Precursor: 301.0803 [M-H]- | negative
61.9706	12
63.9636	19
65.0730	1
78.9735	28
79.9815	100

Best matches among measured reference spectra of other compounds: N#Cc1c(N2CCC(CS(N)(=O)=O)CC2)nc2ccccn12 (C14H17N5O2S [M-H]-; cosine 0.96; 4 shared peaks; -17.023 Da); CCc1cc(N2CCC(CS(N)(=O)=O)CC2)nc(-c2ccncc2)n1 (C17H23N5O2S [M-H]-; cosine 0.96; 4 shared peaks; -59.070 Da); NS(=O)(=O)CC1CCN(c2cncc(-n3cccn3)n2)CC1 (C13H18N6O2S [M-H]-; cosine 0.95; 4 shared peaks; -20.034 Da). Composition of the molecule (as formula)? C11H18N4O2S2. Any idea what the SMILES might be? NS(=O)(=O)CC1CCC(Nc2nc(C3CC3)ns2)C1. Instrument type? Bruker timsTOF Pro 2. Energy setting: 60 eV. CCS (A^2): 170.3.
